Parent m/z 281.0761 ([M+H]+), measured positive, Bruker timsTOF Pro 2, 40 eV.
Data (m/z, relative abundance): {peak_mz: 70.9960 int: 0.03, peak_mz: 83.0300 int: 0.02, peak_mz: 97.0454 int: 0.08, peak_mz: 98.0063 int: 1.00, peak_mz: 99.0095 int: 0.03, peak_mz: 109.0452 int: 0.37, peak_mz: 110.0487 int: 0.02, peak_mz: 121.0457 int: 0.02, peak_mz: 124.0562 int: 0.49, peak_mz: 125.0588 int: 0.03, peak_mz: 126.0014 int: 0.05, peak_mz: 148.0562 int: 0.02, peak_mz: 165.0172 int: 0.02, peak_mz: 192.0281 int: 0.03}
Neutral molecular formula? C13H13FN2O2S
Any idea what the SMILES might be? COCc1ncc(C(=O)NCc2ccc(F)cc2)s1
